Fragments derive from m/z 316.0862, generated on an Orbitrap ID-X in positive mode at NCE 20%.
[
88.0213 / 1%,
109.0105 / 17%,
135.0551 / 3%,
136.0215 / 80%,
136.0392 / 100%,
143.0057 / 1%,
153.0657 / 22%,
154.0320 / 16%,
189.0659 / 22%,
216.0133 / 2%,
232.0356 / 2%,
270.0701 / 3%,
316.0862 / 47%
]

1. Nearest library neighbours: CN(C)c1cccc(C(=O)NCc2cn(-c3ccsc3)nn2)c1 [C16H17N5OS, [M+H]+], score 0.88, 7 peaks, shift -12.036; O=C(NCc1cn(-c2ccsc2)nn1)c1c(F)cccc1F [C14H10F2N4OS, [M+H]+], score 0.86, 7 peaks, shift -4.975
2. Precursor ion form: [M+H]+
3. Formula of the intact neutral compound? C14H13N5O2S
4. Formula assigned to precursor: C14H14N5O2S+
5. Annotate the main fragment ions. 153.0657 C7H9N2O2+, 136.0392 C7H6NO2+
6. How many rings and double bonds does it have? 11
7. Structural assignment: COc1ncccc1C(=O)NCc1cn(-c2ccsc2)nn1
